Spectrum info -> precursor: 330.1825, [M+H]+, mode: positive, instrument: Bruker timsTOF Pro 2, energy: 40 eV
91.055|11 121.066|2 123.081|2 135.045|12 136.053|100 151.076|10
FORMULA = C18H23N3O3
SMILES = C1(C(=O)Nc2ccnn2Cc2cccc(OC)c2OC)CCCC1
